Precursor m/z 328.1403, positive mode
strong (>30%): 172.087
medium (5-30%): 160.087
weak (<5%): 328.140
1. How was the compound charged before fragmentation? [M+H]+
2. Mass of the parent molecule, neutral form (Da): 327.1331
3. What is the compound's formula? C16H17N5O3
4. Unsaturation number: 11
5. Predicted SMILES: Cn1nc(-c2cccnc2)cc1CNC(=O)CN1C(=O)CCC1=O
6. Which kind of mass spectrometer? Orbitrap ID-X
7. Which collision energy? 45% (normalized)
